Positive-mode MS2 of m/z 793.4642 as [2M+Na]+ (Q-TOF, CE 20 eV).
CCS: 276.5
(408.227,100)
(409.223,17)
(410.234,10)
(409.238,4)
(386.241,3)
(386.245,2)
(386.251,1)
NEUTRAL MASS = 385.2365
FORMULA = C22H31N3O3
